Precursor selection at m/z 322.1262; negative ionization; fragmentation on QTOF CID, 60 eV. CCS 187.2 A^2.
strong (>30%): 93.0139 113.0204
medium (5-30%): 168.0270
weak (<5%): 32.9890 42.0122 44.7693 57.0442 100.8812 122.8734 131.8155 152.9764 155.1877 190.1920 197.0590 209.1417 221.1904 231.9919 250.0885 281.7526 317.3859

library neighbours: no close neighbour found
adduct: [M-H]-
neutral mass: 323.1333
formula: C17H19F2NO3
precursor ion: C17H18F2NO3-
fragments: 168.0270 C8H4F2NO-, 113.0204 C6H3F2-, 93.0139 C6H2F-
groups: carboxylic acid, amide, benzene ring, aryl fluoride
smiles: c1(F)cc(CN(CCC(=O)O)C(=O)C2CC2C2CC2)ccc1F
